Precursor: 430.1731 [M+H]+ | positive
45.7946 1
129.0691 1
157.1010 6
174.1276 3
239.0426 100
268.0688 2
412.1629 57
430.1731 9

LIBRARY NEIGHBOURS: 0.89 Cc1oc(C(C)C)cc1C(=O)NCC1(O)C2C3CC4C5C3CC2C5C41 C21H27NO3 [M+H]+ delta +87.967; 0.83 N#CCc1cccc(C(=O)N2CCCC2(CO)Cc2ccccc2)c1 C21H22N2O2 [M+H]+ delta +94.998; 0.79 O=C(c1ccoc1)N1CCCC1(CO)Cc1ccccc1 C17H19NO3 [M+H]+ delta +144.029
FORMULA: C23H22F3N3O2
FRAGMENTS: 412.1629 C23H21F3N3O+; 239.0426 C11H6F3N2O+; 174.1276 C12H16N+; 157.1010 C12H13+
SMILES: O=C(c1ccc(-n2ccc(C(F)(F)F)n2)cc1)N1CCC(C(O)c2ccccc2)CC1
INSTRUMENT: Orbitrap ID-X
COLLISION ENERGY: NCE 20%
